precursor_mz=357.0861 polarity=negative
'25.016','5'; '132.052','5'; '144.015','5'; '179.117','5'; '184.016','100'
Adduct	[M+HCOO]-
Neutral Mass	312.0877
Formula	C14H17ClN2O4
Fragments	184.016 C8H7ClNO2-
Smiles	COc1cc(C(=O)N2CC(OC)CC2C(N)=O)ccc1Cl
Instrument	Bruker timsTOF Pro 2
Collision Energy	40 eV
Ccs	178.5
